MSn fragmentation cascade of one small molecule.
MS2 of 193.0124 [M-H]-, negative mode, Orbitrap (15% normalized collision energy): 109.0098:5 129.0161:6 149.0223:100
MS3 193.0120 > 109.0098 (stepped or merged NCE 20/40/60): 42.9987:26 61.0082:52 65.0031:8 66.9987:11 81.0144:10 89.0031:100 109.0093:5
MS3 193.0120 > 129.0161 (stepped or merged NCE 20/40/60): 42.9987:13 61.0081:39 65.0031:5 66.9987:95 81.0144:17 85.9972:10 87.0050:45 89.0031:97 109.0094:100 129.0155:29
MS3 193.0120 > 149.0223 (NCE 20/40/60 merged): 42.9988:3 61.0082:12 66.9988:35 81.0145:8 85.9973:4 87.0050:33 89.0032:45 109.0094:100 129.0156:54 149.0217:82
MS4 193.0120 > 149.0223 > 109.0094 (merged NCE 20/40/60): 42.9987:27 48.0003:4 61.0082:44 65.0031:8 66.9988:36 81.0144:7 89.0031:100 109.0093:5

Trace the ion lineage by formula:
C7H4F3O3- -(CH2F2O2)-> C6H2FO-
C7H4F3O3- -(CHFO2)-> C6H3F2O-
C7H4F3O3- -(CO2)-> C6H4F3O- -(F2H2)-> C6H2FO-
Candidate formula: C7H5F3O3
Any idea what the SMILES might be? Cc1cc(C(=O)O)c(C(F)(F)F)o1
